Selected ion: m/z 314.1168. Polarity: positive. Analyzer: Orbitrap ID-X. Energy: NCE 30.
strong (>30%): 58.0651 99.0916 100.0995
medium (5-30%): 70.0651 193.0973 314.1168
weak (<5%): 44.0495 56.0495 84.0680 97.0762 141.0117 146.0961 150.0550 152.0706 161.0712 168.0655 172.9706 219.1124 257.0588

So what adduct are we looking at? [M+H]+
Give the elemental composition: C13H19N3O4S
Compound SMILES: O=C(OC)c1ccc(S(=O)(=O)N2CCN(C)CC2)nc1C
